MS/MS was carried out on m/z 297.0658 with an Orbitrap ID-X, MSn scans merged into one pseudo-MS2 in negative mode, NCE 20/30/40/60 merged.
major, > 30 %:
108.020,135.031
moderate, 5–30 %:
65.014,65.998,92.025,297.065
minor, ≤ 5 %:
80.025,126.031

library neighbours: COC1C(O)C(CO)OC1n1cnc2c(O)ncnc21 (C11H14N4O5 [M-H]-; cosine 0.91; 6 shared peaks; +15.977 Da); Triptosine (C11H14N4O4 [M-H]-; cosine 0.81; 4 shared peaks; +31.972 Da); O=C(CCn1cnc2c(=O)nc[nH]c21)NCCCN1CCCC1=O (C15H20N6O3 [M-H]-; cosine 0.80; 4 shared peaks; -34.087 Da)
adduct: [M-H]-
formula: C11H14N4O4S
precursor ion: C11H13N4O4S-
fragments: 135.031 C5H3N4O-
name: 5'-Methylthioinosine
smiles: CSCC1OC(n2cnc3c(=O)nc[nH]c32)C(O)C1O
